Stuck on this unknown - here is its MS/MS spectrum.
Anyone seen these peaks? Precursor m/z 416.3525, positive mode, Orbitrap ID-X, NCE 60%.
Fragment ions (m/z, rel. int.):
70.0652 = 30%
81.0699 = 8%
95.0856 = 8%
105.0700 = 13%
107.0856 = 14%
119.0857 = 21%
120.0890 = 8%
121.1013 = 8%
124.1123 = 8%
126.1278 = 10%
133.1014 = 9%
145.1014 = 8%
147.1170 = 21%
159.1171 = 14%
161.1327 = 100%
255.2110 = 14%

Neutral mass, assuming [M+H]+: 416.3525 - 1.0073 = 415.3452 Da.
At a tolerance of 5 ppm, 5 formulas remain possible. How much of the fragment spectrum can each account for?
C27H45NO2 +0.5 ppm, 97%
C20H45N7S -1.2 ppm, 29%
C24H46FNO3 -2.3 ppm, 22%
C22H46ClN5 +2.5 ppm, 22%
C20H42FN7O +4.2 ppm, 29%
Assigned: C27H45NO2; ppm error +0.5; rings + double bonds 6.
Fragments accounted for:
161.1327 C12H17+, loss of C15H29NO2
159.1171 C12H15+, loss of C15H31NO2
147.1170 C11H15+, loss of C16H31NO2
119.0857 C9H11+, loss of C18H35NO2
70.0652 C4H8N+, loss of C23H38O2
Annotation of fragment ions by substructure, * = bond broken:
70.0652 *CC(C)CN*
Result: Tomatidine | C27H45NO2 | C1CC(C)CNC12OC1CC3C4CCC5CC(O)CCC5(C)C4CCC3(C)C1C2C
Any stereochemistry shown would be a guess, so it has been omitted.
